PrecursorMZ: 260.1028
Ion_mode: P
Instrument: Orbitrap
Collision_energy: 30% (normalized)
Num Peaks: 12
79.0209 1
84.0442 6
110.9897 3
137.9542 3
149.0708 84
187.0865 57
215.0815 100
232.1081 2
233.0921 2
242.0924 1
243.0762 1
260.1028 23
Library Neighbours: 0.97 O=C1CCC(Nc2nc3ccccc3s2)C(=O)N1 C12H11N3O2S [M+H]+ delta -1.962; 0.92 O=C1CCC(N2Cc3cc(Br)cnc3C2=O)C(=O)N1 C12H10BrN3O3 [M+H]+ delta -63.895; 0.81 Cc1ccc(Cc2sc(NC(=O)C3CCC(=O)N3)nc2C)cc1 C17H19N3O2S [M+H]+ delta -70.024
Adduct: [M+H]+
Neutral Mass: 259.0957
Candidate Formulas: C11H15F2N3S (+0.2 ppm), C13H13N3O3 (-0.6 ppm), C8H14ClN7O (+2.7 ppm), C8H13F4N3O2 (+4.4 ppm), C7H19Cl2N5O (-4.4 ppm); 10 CHNOPSFCl formulas within 5 ppm
Formula: C13H13N3O3
Precursor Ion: C13H14N3O3+
Smiles: Cc1ccc2oc(NC3CCC(=O)NC3=O)nc2c1
